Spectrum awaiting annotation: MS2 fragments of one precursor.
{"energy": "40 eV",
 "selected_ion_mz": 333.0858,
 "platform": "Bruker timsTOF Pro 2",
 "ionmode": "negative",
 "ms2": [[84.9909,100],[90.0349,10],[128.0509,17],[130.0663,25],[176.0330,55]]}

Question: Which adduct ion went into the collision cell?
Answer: [M-H]-
Question: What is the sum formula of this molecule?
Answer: C17H13F3N2O2
Question: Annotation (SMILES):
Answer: O=C(Cc1c[nH]c2ccccc12)Nc1ccccc1OC(F)(F)F
